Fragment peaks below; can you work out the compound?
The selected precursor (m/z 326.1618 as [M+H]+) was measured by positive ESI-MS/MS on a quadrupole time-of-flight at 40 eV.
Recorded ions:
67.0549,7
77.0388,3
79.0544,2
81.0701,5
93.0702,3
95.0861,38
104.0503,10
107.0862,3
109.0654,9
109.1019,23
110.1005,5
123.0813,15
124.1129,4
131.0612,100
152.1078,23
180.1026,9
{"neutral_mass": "325.1539", "precursor_ion": "C17H20N5O2+", "fragments": "152.1078 C9H14NO+, 123.0813 C8H11O+, 109.1019 C8H13+, 104.0503 C7H6N+, 95.0861 C7H11+", "formula": "C17H19N5O2", "rdbe": "11", "groups": "imide; benzene ring", "smiles": "O=C1CC2(CCCCC2)C(=O)N1Cc1nnnn1-c1ccccc1"}
